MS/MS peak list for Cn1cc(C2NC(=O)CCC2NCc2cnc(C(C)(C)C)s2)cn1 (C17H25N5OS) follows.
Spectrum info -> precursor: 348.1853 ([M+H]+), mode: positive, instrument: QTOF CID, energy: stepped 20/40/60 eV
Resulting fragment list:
154.0693  100 (C8H12NS+) / 348.1856  46 (C17H26N5OS+) / 137.0424  39 (C8H9S+) / 120.0812  29 (C8H10N+) / 236.1219  19 (C12H18N3S+) / 142.0690  18 (C7H12NS+) / 265.1489  16 / 95.0605  14 (C5H7N2+) / 194.1169  14 (C9H14N4O+) / 178.0979  13 (C9H12N3O+) / 96.0811  13 / 86.0060  10 (C3H4NS+)
CCS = 185.3
